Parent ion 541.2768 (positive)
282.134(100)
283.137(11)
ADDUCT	[2M+Na]+
FORMULA	C13H17N5O
PRECURSOR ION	C26H34N10NaO2+
INSTRUMENT	Bruker timsTOF Pro 2
COLLISION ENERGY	20/40/60 eV combined
CCS	245.4
